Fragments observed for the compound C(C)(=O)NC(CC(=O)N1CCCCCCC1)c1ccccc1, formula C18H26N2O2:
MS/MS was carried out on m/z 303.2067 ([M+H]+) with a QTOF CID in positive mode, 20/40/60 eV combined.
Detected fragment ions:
S (> 30 %): 106.066 [C7H8N+] / 114.128 [C7H16N+] / 131.050 [C9H7O+] / 140.108 [C8H14NO+] / 148.076 [C9H10NO+] / 190.087 [C11H12NO2+] / 244.171 [C16H22NO+] / 303.208 [C18H27N2O2+] | M (5–30 %): 77.039 [C6H5+] / 79.055 [C6H7+] / 103.055 [C8H7+] / 112.113 [C7H14N+] / 156.139 [C9H18NO+] | W (≤ 5 %): 84.081 [C5H10N+] / 95.086 [C7H11+] / 97.102 [C7H13+] / 261.197 [C16H25N2O+]
CCS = 174.1
